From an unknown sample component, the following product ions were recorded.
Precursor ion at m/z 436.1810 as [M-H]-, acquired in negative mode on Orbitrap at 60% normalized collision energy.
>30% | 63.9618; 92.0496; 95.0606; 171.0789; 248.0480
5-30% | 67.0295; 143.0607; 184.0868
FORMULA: C23H27N5O2S
RDBE: 13
CLASS: Benzene and substituted derivatives / Sulfanilides
GROUPS: aniline nitrogen; sulfonamide; benzene ring; imidazole; pyrazole
SMILES: CCCn1c(CCc2cccc(NS(=O)(=O)c3cnn(CC)c3)c2)nc2ccccc21
NAME: 1-ETHYL-N-{3-[2-(1-PROPYL-1H-1,3-BENZODIAZOL-2-YL)ETHYL]PHENYL}-1H-PYRAZOLE-4-SULFONAMIDE
